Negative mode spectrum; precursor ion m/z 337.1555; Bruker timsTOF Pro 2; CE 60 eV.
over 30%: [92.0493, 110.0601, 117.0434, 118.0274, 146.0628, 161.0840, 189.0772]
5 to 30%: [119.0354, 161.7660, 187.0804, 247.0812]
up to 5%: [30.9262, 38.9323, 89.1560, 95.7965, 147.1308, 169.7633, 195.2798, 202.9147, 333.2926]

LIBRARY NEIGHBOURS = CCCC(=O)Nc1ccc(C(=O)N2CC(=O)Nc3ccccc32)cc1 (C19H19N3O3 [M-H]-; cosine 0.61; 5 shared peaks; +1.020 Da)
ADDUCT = [M-H]-
FORMULA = C20H22N2O3
PRECURSOR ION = C20H21N2O3-
SMILES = CC(C)C(=O)Nc1ccc(C(=O)NC2c3ccccc3CC2O)cc1
